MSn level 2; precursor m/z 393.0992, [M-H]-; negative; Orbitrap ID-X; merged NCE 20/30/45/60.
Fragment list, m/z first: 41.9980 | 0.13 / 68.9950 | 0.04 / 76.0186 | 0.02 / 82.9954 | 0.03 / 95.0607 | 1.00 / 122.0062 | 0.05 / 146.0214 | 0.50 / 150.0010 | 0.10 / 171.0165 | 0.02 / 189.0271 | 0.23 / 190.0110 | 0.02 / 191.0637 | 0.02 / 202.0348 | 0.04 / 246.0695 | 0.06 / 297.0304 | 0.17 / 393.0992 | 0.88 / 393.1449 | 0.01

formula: C18H17F3N4OS
smiles: c1cc(C(F)(F)F)ncc1C(=O)NCC(c1ccsc1)n1nc(C)cc1C
